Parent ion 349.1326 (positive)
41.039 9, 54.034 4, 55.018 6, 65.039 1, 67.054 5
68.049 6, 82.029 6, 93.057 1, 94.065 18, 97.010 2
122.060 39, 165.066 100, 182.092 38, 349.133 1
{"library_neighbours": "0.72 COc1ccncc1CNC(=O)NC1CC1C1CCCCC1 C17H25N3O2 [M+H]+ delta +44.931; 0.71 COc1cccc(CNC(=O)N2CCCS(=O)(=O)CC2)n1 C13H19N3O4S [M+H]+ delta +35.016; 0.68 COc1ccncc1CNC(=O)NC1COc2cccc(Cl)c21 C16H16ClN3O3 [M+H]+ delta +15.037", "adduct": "[M+H]+", "neutral_mass": "348.1256", "formula": "C16H20N4O3S", "fragments": "182.092 C8H12N3O2+; 165.066 C8H9N2O2+; 41.039 C3H5+", "smiles": "CC(Cc1ccsc1)NC(=O)NCc1cn(C2CC2)c(=O)[nH]c1=O", "instrument": "Orbitrap ID-X, MSn scans merged into one pseudo-MS2", "collision_energy": "merged NCE 15/20/40/60"}
